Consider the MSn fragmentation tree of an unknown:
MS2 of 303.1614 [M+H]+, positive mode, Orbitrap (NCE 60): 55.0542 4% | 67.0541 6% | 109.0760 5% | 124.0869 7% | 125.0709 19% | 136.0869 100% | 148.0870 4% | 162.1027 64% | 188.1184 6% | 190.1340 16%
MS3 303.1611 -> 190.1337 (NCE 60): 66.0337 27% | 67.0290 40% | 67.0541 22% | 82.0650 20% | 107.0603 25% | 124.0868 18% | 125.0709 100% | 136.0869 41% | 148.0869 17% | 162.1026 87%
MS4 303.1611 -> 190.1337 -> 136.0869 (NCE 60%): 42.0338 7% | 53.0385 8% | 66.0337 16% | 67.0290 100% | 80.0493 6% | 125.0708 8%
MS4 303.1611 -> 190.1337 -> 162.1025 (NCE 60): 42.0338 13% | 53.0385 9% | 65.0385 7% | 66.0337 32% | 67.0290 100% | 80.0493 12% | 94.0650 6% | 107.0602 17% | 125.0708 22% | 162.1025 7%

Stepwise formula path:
C16H20FN4O+ -(C5H4FNO)-> C11H16N3+ -(C4H6)-> C7H10N3+
C16H20FN4O+ -(C5H4FNO)-> C11H16N3+ -(C2H4)-> C9H12N3+
Formula	C16H19FN4O
Smiles	Cc1cc(C)nc(N2CCC(COc3ccc(F)cn3)C2)n1
Name	2-(3-{[(5-fluoropyridin-2-yl)oxy]methyl}pyrrolidin-1-yl)-4,6-dimethylpyrimidine
